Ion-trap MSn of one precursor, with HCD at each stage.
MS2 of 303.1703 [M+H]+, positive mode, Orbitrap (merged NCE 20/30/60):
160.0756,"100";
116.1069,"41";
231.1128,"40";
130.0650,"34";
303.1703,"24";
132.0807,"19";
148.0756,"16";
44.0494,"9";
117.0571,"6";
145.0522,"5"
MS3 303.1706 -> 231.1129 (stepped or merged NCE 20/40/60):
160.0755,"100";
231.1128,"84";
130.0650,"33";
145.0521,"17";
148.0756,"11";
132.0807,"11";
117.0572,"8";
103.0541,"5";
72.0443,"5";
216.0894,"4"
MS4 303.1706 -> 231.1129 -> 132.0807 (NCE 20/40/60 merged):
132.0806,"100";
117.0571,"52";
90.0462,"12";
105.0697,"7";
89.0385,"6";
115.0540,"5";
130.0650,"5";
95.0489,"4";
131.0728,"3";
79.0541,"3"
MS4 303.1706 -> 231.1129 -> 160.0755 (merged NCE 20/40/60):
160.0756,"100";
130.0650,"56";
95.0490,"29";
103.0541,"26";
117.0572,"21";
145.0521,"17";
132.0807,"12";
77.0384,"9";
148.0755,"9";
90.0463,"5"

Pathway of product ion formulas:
C17H23N2O3+ -(C4H8O)-> C13H15N2O2+ -(C4H5NO2)-> C9H10N+
C17H23N2O3+ -(C4H8O)-> C13H15N2O2+ -(C3H5NO)-> C10H10NO+
Q: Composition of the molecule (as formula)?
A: C17H22N2O3
Q: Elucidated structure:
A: COc1cccc2[nH]cc(CC(=O)N3CCOCC3(C)C)c12
